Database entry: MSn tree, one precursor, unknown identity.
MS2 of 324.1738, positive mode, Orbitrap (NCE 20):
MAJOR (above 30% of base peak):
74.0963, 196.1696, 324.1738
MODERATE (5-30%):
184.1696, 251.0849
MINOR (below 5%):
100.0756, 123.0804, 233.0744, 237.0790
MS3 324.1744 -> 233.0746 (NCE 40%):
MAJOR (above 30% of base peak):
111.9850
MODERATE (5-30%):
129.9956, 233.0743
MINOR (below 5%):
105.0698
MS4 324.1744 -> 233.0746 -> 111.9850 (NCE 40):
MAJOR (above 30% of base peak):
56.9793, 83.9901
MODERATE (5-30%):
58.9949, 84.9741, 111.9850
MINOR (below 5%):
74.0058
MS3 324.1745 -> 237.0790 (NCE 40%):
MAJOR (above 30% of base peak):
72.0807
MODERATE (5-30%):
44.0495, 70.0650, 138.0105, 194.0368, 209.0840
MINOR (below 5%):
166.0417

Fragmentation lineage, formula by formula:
C16H26N3O2S+ -(C4H13NO)-> C12H13N2OS+ -(C8H11N)-> C4H2NOS+
{"adduct": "[M+H]+", "formula": "C16H25N3O2S", "smiles": "CCN(CC)C(=O)CCC1CCN(C(=O)c2ccsn2)CC1"}
